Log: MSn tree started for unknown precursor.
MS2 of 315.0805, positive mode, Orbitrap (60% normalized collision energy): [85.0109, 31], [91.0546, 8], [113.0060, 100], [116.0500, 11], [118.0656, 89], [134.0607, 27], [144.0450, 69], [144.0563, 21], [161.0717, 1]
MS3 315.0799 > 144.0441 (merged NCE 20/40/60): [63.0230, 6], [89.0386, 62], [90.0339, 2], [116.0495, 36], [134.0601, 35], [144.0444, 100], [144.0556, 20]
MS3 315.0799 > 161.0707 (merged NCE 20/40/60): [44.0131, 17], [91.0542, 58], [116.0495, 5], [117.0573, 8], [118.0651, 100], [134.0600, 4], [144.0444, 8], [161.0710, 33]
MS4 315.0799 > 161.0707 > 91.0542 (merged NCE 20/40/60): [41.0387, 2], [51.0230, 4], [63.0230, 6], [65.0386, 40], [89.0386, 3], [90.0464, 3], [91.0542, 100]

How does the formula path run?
C16H15N2O3S+ -(C7H9NO2S)-> C9H6NO+
C16H15N2O3S+ -(C7H6O2S)-> C9H9N2O+
{"adduct": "[M+H]+", "formula": "C16H14N2O3S", "smiles": "O=C(O)CC(NC(=O)c1ccc2cc[nH]c2c1)c1cccs1"}
